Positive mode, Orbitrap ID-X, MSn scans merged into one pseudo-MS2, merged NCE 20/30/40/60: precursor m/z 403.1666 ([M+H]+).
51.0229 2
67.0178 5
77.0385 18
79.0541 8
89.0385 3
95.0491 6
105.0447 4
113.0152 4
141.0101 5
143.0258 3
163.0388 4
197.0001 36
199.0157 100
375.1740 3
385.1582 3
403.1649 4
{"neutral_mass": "402.1598", "formula": "C23H27ClO4", "fragments": "199.0157 C9H8ClO3+, 197.0001 C9H6ClO3+, 77.0385 C6H5+", "name": "Ilicicolin E", "smiles": "CC(C=CC1(C)C(C)C=CC(=O)C1C)=CCc1c(O)c(Cl)c(C)c(C=O)c1O", "reported_from": "Neonectria ditissima"}
